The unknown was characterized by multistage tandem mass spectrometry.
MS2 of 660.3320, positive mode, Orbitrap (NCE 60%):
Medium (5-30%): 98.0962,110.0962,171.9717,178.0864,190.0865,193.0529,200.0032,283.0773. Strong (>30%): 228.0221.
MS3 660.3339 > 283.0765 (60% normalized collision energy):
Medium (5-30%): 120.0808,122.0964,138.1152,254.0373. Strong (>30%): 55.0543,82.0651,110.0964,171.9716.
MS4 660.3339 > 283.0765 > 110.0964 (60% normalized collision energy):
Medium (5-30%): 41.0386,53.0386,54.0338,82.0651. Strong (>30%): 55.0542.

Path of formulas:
C36H52Cl2N3O4+ -(C22H35NO4)-> C14H17Cl2N2+ -(C7H5Cl2N)-> C7H12N+
Q: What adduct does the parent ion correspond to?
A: [M+H]+
Q: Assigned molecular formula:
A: C36H51Cl2N3O4
Q: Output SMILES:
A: CCCCCCCCCCCC(=O)OCN1C(=O)CCc2ccc(OCCCCN3CCN(c4cccc(Cl)c4Cl)CC3)cc21
Q: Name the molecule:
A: Aripiprazole lauroxil
